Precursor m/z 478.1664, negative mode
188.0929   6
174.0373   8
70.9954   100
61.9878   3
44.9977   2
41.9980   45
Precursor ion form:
[M+HCOO]-
Molecular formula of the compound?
C22H23N7OS
Do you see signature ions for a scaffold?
41.9980 = cyanate
Hydrogen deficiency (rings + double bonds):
15
Enter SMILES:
Cc1cc(C)n(-c2cc(NCCNC(=O)c3sc(-c4ccccc4)nc3C)ncn2)n1
Instrument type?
Orbitrap ID-X
Which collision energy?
NCE 60%
